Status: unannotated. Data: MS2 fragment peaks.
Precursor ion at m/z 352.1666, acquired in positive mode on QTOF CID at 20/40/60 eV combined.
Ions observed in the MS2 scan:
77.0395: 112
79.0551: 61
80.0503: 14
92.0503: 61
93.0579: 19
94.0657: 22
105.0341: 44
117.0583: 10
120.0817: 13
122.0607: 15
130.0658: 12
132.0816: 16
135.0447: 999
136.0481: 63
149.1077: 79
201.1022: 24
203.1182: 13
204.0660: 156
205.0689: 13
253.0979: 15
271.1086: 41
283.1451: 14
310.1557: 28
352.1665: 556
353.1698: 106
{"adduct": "[M+H]+", "formula": "C20H21N3O3", "smiles": "O=C1CC(NCc2cccc3c2OCO3)C(c2cccnc2)N1C1CC1"}
